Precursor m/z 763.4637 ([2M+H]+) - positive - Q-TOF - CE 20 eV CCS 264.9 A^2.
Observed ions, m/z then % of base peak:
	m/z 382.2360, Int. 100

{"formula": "C20H27N7O", "precursor_ion": "C40H55N14O2+", "fragments": "382.2360 C20H28N7O+"}
